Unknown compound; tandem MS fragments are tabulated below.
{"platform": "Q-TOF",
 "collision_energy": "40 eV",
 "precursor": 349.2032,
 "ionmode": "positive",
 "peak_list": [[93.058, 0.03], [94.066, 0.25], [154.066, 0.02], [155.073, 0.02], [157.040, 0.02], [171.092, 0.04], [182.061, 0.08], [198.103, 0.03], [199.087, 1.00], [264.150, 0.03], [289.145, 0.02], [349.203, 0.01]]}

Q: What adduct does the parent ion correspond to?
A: [M+H]+
Q: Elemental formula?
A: C21H24N4O
Q: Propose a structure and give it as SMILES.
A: CC(C)N(Cc1cccnc1)C(=O)c1ccc(N2CCCC2)c(C#N)c1
